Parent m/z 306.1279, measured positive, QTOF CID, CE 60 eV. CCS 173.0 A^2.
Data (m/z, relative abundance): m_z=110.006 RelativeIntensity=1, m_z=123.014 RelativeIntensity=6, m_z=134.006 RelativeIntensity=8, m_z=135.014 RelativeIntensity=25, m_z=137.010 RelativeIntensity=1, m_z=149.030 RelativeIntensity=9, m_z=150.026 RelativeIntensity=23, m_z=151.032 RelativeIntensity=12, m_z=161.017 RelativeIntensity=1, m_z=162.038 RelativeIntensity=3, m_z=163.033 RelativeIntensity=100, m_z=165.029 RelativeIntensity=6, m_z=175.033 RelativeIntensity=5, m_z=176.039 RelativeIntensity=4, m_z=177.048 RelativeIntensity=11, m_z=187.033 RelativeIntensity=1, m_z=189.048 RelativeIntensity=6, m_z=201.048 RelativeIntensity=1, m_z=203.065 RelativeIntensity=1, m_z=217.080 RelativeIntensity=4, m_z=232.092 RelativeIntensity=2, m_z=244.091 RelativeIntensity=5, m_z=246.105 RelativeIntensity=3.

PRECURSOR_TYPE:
[M+H]+
Give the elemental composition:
C15H19N3O2S
What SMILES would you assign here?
COCC(=O)N1CCC(Nc2ccnc3ccsc23)CC1
